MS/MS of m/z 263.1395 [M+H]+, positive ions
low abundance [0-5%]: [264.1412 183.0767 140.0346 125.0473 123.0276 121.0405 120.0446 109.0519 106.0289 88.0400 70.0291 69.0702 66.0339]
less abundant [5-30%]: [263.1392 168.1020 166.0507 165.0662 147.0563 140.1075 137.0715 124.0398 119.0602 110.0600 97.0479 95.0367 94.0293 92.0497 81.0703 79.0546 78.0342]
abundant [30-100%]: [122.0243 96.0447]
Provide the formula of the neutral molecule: C14H18N2O3
Substructures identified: amide; pyridine; morpholine
Structure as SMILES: C1CCC2C(C1)OCCN2C(=O)c1cc[nH]c(=O)c1
Instrument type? Bruker timsTOF Pro 2
Energy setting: 40 eV
Collision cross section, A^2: 166.6
